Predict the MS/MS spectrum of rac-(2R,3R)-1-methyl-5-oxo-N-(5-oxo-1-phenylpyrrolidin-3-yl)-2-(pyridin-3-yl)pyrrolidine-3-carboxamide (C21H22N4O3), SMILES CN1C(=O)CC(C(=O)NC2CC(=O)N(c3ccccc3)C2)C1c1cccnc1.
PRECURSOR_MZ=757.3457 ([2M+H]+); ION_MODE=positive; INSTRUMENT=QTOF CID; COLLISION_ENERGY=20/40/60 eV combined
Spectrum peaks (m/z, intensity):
| m/z (Th) | abundance | ion |
| :--- | :--- | :--- |
| 160.0766 | 0.16 | C10H10NO+ |
| 220.1091 | 0.03 | C11H14N3O2+ |
| 379.1774 | 1.00 | C21H23N4O3+ |
CCS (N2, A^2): 260.2
